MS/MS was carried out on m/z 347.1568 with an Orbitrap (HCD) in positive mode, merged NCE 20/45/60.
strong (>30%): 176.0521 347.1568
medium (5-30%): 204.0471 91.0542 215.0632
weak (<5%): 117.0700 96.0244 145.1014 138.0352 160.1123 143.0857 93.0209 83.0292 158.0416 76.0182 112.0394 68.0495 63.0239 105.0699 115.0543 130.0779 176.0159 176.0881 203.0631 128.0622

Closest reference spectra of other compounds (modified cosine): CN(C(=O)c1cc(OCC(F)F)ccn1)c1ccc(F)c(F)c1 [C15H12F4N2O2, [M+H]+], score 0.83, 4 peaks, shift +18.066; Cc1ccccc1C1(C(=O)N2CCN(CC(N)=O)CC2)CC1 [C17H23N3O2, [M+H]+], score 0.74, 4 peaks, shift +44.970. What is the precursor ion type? [M+H]+. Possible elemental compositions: C19H20F2N2O2 (+0.7 ppm), C20H24FO2P (-0.8 ppm), C16H21F3N2O3 (-2.6 ppm); 33 CHNOPSFCl formulas within 5 ppm. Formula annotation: C19H20F2N2O2. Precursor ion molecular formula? C19H21F2N2O2+. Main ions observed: 215.0632 C9H9F2N2O2+; 145.1014 C11H13+; 117.0700 C9H9+; 91.0542 C7H7+. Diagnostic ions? 91.0542 = benzyl/tropylium. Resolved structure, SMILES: O=C(c1cc(OCC(F)F)ccn1)N1CCC(Cc2ccccc2)C1.
